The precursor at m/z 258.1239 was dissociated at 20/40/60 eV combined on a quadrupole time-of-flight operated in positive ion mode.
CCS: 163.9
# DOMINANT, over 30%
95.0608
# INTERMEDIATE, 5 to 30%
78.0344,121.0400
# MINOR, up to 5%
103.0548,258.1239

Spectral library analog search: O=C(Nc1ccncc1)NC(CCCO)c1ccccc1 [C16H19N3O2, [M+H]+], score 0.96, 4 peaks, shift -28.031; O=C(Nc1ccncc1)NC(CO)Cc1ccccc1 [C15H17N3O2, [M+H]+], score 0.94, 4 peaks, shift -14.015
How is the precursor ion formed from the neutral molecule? [M+H]+
Formula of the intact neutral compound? C14H15N3O2
Precursor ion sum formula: C14H16N3O2+
Interpreted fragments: 121.0400 C6H5N2O+, 95.0608 C5H7N2+, 78.0344 C5H4N+
Which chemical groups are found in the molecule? alcohol; urea; benzene ring; pyridine
Translate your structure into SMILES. O=C(Nc1ccncc1)NC(CO)c1ccccc1
